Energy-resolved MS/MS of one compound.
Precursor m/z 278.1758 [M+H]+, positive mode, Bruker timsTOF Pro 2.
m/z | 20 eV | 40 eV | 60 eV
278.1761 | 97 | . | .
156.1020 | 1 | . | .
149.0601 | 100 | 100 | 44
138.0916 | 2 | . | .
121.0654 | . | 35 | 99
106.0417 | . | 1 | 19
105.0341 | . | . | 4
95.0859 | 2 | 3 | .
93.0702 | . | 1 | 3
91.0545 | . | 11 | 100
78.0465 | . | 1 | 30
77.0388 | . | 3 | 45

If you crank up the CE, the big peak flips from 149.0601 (C9H9O2+) to 91.0545 (C7H7+).
{"fragments": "149.0601 C9H9O2+, 121.0654 C8H9O+, 106.0417 C7H6O+, 91.0545 C7H7+, 78.0465 C6H6+, 77.0388 C6H5+", "formula": "C16H23NO3", "smiles": "c1c(OC)ccc(C(=O)N2CCC(CO)CC2C)c1C"}
